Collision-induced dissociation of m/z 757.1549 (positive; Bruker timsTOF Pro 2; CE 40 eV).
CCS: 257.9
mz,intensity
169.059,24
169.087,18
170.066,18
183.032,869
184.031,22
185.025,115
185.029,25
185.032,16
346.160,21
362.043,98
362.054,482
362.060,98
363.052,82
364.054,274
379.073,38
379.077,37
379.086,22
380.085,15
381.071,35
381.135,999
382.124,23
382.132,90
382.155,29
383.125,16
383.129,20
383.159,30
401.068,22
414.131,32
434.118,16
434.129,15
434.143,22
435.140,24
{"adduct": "[2M+H]+", "formula": "C16H15ClN4O5", "fragments": "362.054 C16H13ClN3O5+, 183.032 C8H8ClN2O+", "smiles": "COc1cc([N+](=O)[O-])ccc1NC(=O)CNc1ccc(Cl)c(C(N)=O)c1"}
